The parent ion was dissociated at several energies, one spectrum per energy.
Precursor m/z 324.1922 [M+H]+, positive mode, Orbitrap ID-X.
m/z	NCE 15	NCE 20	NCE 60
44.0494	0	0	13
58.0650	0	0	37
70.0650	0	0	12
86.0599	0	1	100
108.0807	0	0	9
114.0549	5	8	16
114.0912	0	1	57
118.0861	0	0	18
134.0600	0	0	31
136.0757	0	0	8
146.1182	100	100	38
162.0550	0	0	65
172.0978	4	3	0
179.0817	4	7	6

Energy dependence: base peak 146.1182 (C7H16NO2+) at low CE -> 86.0599 (C4H8NO+) at high CE.
FRAGMENTS: 162.0550 C9H8NO2+; 146.1182 C7H16NO2+; 134.0600 C8H8NO+; 118.0861 C5H12NO2+; 114.0912 C6H12NO+; 114.0549 C5H8NO2+; 86.0599 C4H8NO+; 70.0650 C4H8N+
FORMULA: C16H25N3O4
SMILES: CCc1c(C(=O)N2CCOCC2CCOC)[nH]c(C)c1C(N)=O
